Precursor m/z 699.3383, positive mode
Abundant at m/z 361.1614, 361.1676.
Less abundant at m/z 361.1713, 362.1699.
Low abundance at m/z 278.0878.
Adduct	[2M+Na]+
Formula	C19H22N4O2
Instrument	Bruker timsTOF Pro 2
Collision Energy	60 eV
Ccs	255.9
